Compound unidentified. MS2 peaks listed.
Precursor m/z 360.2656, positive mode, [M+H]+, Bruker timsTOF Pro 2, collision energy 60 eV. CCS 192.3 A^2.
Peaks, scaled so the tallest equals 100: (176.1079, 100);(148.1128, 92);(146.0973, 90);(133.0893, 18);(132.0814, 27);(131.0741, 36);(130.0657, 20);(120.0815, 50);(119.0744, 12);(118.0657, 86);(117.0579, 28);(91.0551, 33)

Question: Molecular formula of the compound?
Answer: C21H33N3O2
Question: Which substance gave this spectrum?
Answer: 4-tert-butyl-N-{[2-(morpholin-4-yl)phenyl]methyl}piperidine-1-carboxamide
Question: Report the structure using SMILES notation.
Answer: CC(C)(C)C1CCN(C(=O)NCc2ccccc2N2CCOCC2)CC1
